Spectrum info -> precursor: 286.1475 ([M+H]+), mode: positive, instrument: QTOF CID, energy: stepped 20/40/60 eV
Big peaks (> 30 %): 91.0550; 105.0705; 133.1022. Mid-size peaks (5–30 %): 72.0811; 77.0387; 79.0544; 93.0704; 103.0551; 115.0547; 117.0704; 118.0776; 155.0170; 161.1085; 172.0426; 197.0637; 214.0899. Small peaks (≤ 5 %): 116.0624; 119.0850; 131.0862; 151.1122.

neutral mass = 285.1399
formula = C14H23NO3S
diagnostic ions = 91.0550 = benzyl/tropylium, 77.0387 = phenyl
smiles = CCC(CO)NS(=O)(=O)c1cc(C(C)C)ccc1C
